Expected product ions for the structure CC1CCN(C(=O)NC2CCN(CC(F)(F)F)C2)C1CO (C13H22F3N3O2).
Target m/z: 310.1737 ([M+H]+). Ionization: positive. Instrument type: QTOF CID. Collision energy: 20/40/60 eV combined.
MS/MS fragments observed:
strong (>30%): 116.108 [C6H14NO+] 152.069 [C6H9F3N+] 195.075 [C7H10F3N2O+] 310.175 [C13H23F3N3O2+]
medium (5-30%): 79.055 81.071 [C6H9+] 82.067 [C5H8N+] 98.097 [C6H12N+] 99.081 [C6H11O+] 110.022 [C3H3F3N+] 142.087 [C7H12NO2+] 167.043 [C5H6F3N2O+] 169.095 [C6H12F3N2+]
weak (<5%): 83.011 [C2H2F3+] 114.092 [C6H12NO+] 150.053 [C6H7F3N+]
CCS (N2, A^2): 167.3
